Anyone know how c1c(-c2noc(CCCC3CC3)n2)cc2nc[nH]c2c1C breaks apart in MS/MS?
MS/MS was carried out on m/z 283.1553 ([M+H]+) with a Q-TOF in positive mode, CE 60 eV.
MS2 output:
dominant (over 30%):
158.0705	131.0609	174.0668	132.0679
intermediate (5 to 30%):
157.0637	156.0560	131.0483	104.0504
